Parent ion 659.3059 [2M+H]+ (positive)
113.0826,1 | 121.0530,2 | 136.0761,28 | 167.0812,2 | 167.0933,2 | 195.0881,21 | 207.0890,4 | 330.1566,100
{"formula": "C16H19N5O3", "fragments": "330.1566 C16H20N5O3+, 207.0890 C9H11N4O2+, 195.0881 C8H11N4O2+, 136.0761 C8H10NO+", "smiles": "COc1ccccc1N1CC(C(=O)Nc2nnn(C)c2C)CC1=O", "instrument": "Bruker timsTOF Pro 2", "collision_energy": "stepped 20/40/60 eV", "ccs": "234.8"}
